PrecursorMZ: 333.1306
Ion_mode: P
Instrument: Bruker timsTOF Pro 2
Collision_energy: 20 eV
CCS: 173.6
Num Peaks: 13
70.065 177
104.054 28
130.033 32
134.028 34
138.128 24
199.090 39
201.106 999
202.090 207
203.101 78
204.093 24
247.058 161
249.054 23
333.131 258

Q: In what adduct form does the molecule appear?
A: [M+H]+
Q: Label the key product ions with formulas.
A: 247.058 C9H15N2O2S2+; 202.090 C9H16NO2S+; 201.106 C9H17N2OS+; 199.090 C9H15N2OS+; 134.028 C4H8NO2S+; 130.033 C5H8NOS+; 70.065 C4H8N+
Q: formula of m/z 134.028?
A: C4H8NO2S+
Q: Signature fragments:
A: 70.065 = pyrrolinium (proline/pyrrolidine immonium)
Q: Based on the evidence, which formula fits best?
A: C14H24N2O3S2
Q: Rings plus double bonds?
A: 4
Q: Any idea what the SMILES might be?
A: O=C(C1CCCN1S(=O)(=O)C1CCCC1)N1CCSCC1
